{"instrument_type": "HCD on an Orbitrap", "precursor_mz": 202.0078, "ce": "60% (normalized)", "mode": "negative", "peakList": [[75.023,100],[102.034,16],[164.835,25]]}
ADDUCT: [M-H]-
FORMULA: C8H7ClFNO2
FRAGMENTS: 102.034 C7H4N-, 75.023 C6H3-
GROUPS: carboxylic acid, primary amine, benzene ring, aryl fluoride, aryl chloride
SMILES: c1cc(Cl)c(F)cc1C(N)C(=O)O
